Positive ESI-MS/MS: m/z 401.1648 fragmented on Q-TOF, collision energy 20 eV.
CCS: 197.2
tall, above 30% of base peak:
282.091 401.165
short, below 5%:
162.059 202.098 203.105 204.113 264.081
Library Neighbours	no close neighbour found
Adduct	[M+H]+
Candidate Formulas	C19H32Cl2F2S (+1.3 ppm), C20H24N4O3S (+1.5 ppm), C15H31Cl2N4O2P (+3.4 ppm), C21H25N2O4P (+5.8 ppm), C17H34ClO4PS (-7.2 ppm); 131 CHNOPSFCl formulas within 10 ppm
Formula	C20H24N4O3S
Smiles	c1cnc(NC2CCCN(S(C)(=O)=O)C2)c(C(=O)N2CCc3ccccc32)c1
Name	3-(2,3-dihydro-1H-indole-1-carbonyl)-N-(1-methanesulfonylpiperidin-3-yl)pyridin-2-amine
